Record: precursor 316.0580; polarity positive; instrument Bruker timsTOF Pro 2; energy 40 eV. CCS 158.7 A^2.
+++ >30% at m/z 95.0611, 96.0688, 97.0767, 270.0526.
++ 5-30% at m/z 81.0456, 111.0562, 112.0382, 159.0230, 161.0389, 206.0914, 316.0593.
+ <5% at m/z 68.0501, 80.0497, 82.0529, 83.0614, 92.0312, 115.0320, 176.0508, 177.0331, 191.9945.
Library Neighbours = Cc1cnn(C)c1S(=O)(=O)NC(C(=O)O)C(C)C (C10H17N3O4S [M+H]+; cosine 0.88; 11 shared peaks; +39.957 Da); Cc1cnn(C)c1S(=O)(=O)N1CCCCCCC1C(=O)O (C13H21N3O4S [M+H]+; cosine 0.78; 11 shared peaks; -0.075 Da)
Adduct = [M+H]+
Neutral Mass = 315.0501
Candidate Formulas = C6H13F4N3O5S (-1.5 ppm), C9H12F3N3O4S (+2.1 ppm), C15H13N3OS2 (+2.3 ppm), C15H7F6N (+7.8 ppm), C7H12ClF2N7OS (+8.4 ppm); 73 CHNOPSFCl formulas within 10 ppm
Formula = C9H12F3N3O4S
Smiles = Cc1cnn(C)c1S(=O)(=O)NC(CC(F)(F)F)C(=O)O
